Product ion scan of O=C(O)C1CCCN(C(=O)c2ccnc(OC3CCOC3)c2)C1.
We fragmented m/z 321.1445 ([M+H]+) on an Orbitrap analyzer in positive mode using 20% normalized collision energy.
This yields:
71.0492 11 C4H7O+
205.0973 6 C11H13N2O2+
233.0924 17 C12H13N2O3+
251.1028 100 C12H15N2O4+
321.1446 37 C16H21N2O5+
